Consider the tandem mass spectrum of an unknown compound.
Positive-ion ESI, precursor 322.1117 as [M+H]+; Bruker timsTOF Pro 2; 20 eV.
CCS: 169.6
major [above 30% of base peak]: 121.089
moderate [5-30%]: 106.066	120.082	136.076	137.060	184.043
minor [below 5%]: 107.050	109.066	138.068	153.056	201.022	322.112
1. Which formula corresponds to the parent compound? C16H19NO4S
2. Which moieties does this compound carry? methoxy; aniline nitrogen; sulfonamide; benzene ring
3. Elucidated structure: CCc1ccccc1NS(=O)(=O)c1cc(OC)ccc1OC
